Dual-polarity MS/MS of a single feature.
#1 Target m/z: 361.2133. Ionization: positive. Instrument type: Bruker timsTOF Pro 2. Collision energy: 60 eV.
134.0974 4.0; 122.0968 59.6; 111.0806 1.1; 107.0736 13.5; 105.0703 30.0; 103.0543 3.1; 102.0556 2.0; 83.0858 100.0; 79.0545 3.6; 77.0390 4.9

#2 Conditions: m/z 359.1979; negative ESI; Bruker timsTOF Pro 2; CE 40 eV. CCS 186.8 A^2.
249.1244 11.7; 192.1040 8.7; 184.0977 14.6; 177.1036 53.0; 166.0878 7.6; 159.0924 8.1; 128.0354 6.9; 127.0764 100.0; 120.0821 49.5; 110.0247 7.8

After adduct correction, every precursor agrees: 360.2060 from 361.2133 as [M+H]+; 360.2052 from 359.1979 as [M-H]-.
1. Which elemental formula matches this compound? C20H28N2O4
2. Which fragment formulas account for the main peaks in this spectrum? from the [M+H]+ precursor, 122.0968 C8H12N+; 107.0736 C7H9N+; 105.0703 C8H9+; 83.0858 C6H11+; 77.0390 C6H5+
3. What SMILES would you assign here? Cc1cccc(C)c1NC(=O)CNC(=O)C(C)OC(=O)C1CCCCC1
